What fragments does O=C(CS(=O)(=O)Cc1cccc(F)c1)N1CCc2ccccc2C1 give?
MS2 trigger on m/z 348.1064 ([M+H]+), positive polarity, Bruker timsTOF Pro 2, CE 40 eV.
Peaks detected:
peak_mz	rel_int	label
83.0295	5
105.0711	4
109.0456	100	C7H6F+
116.0628	5
117.0711	8
123.0618	4
132.0825	7
134.0972	7
142.0661	4
160.0766	10
174.0907	4	C11H12NO+
Collision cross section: 171.3
